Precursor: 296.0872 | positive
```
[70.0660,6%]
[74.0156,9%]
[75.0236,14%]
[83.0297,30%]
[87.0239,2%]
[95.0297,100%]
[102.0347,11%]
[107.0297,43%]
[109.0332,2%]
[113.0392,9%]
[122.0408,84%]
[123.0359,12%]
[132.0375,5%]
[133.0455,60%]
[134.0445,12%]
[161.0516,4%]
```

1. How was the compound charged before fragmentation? [M+H]+
2. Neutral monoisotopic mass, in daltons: 295.0791
3. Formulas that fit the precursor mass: C13H14FN3O2S (+2.9 ppm), C8H15ClFN7S (+5.8 ppm), C10H18NO7P (-7.3 ppm), C11H18ClNO6 (-7.9 ppm), C7H15Cl2N9 (-9.6 ppm); 41 CHNOPSFCl formulas within 10 ppm
4. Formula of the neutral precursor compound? C13H14FN3O2S
5. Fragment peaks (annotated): 161.0516 C9H6FN2+, 95.0297 C6H4F+, 70.0660 C4H8N+
6. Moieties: sulfonamide, benzene ring, pyrrolidine, pyrazole, aryl fluoride
7. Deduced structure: O=S(=O)(c1cnn(-c2ccccc2F)c1)N1CCCC1
8. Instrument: Bruker timsTOF Pro 2
9. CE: 60 eV
10. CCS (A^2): 164.4
